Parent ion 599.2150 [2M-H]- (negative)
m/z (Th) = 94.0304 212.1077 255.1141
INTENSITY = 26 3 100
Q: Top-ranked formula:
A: C16H16N2O4
Q: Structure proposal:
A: CC(C)(C(=O)O)c1ccc(NC(=O)c2cc[nH]c(=O)c2)cc1
Q: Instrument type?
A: Bruker timsTOF Pro 2
Q: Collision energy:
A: 60 eV
Q: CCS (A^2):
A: 231.1
